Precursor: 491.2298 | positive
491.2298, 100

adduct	[M+H]+
candidate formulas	C15H33F2N8O6P (-0.7 ppm), C28H26N8O (-0.9 ppm), C16H34F3N8O2PS (+2.1 ppm), C17H36F2N6O4S2 (+3.6 ppm); 118 CHNOPSFCl formulas within 5 ppm
formula	C28H26N8O
instrument	Orbitrap ID-X
collision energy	NCE 20%
